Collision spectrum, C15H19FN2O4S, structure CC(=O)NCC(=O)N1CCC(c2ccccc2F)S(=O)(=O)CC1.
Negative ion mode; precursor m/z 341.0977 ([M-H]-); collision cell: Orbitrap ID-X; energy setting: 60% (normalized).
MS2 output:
**s [> 30 %]** 63.962 [O2S-]; 64.970 [HO2S-]; 90.985 [C2H3O2S-]; 98.024 [C4H4NO2-]; 132.081
